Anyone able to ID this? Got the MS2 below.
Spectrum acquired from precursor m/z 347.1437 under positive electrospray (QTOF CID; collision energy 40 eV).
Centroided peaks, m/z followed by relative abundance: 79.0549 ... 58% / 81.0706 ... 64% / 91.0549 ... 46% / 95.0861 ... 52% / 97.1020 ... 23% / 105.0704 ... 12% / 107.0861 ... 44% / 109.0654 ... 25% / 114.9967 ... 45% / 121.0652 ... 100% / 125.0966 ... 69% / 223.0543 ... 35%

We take [M+H]+, so the intact neutral weighs 347.1437 - 1.0073 = 346.1364 Da.
Exam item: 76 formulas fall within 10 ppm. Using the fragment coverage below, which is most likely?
C16H27O4PS -1.0 ppm, 100%
C11H22N8OS2 +1.8 ppm, 100%
C16H19FN6S -3.4 ppm, 100%
C18H22N2O3S +3.8 ppm, 100%
Fragment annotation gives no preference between C18H22N2O3S and C16H27O4PS; C18H22N2O3S is the formula (+3.8 ppm, RDBE 9).
How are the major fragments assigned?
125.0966 C8H13O+, loss of C10H10N2O2S
121.0652 C8H9O+, loss of C10H14N2O2S
114.9967 C3H3N2OS+, loss of C15H20O2
109.0654 C7H9O+, loss of C11H14N2O2S
107.0861 C8H11+, loss of C10H12N2O3S
95.0861 C7H11+, loss of C11H12N2O3S
91.0549 C7H7+, loss of C11H16N2O3S; benzyl/tropylium
81.0706 C6H9+, loss of C12H14N2O3S
79.0549 C6H7+, loss of C12H16N2O3S
Best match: COc1ccccc1Cc1nnc(SCC23CCCC2CCO3)o1 [C18H22N2O3S]
